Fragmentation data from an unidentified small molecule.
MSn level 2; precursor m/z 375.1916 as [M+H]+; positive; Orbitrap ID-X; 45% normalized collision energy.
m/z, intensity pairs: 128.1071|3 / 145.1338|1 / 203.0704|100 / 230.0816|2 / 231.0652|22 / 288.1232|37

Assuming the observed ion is [M+H]+, M is 375.1916 - 1.0073 = 374.1843 Da.
Entry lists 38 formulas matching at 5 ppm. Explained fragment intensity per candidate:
C11H28FN6O5P +0.1 ppm, 100%
C20H26N2O5 +0.4 ppm, 100%
C18H28F2N2O2S +1.0 ppm, 100%
C10H24F2N8O5 +1.5 ppm, 100%
Rather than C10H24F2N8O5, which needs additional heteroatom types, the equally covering C20H26N2O5 is selected (+0.4 ppm, RDBE 9).
Identify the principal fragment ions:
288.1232 C16H18NO4+, loss of morpholine (C4H9NO)
231.0652 C13H11O4+, loss of C7H16N2O
203.0704 C12H11O3+, loss of C8H16N2O2
Result: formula C20H26N2O5, SMILES Cc1c(CC(=O)NCCCN2CCOCC2)c(=O)oc2c(C)c(O)ccc12
